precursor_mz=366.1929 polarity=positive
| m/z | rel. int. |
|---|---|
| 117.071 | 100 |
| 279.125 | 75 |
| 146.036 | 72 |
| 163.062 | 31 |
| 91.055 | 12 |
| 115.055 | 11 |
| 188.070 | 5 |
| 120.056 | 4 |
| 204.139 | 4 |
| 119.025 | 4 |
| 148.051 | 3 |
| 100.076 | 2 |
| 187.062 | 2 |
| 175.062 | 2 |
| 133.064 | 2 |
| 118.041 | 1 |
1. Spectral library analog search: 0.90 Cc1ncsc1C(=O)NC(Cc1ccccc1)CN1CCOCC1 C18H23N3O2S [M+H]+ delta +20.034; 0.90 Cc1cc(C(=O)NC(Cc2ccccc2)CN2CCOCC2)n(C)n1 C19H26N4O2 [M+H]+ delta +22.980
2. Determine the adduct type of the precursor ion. [M+H]+
3. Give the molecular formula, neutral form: C20H23N5O2
4. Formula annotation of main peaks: 279.125 C16H15N4O+; 146.036 C7H4N3O+; 117.071 C9H9+
5. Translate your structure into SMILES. O=C(NC(Cc1ccccc1)CN1CCOCC1)c1ccc2nncn2c1
6. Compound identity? N-[1-(morpholin-4-yl)-3-phenylpropan-2-yl]-[1,2,4]triazolo[4,3-a]pyridine-6-carboxamide
7. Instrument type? Bruker timsTOF Pro 2
8. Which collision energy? 40 eV
9. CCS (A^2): 194.5
